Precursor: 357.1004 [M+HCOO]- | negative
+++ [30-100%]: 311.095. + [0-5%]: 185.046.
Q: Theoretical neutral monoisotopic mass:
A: 312.1023
Q: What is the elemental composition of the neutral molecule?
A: C16H13FN4O2
Q: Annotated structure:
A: COc1ccc(F)cc1C(=O)Nc1cccc(-c2ncn[nH]2)c1
Q: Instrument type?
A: Orbitrap ID-X
Q: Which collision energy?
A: 20% (normalized)
